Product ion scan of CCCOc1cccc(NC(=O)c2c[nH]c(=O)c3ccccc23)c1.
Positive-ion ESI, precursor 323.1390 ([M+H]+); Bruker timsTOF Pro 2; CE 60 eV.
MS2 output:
(89.039 100) (C7H5+) | (144.045 70) (C9H6NO+) | (110.060 67) (C6H8NO+) | (172.040 49) (C10H6NO2+) | (93.034 24) (C6H5O+) | (116.050 17) (C8H6N+) | (117.034 16) (C8H5O+) | (128.050 14) (C9H6N+)
CCS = 182.6
